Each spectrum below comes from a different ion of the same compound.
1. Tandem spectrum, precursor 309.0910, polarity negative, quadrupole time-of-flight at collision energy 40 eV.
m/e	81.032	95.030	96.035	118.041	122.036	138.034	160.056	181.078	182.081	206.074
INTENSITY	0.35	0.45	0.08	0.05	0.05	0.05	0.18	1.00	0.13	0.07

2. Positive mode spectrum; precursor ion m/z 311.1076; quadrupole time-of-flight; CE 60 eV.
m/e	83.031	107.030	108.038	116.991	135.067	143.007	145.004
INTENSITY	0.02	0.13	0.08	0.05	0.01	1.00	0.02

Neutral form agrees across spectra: 310.0983 from 309.0910 as [M-H]-; 310.1003 from 311.1076 as [M+H]+.
Elemental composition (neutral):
C14H16ClFN4O
Which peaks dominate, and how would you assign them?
from the [M-H]- precursor, 206.074 C12H13ClN-, 160.056 C10H7FN-, 122.036 C5H4N3O-, 118.041 C6H4N3-, 95.030 C6H4F-
SMILES:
COC1CC(c2ncn[nH]2)N(Cc2ccc(F)cc2Cl)C1
